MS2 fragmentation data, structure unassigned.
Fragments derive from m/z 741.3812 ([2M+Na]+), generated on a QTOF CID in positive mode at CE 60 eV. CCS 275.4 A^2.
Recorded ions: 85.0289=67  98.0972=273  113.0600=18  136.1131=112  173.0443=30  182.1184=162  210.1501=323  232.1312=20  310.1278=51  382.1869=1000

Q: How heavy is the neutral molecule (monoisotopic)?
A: 359.1957
Q: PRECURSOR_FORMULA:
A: C36H50N10NaO6+
Q: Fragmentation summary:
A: 210.1501 C12H20NO2+, 182.1184 C10H16NO2+, 136.1131 C9H14N+, 98.0972 C6H12N+, 85.0289 C4H5O2+
Q: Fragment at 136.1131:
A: C9H14N+
Q: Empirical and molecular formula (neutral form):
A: C18H25N5O3
Q: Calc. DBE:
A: 9
Q: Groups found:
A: amide, pyrazole
Q: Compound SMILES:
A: CCOC1CC1C(=O)N1CCCCCC1c1noc(-c2cnn(C)c2)n1
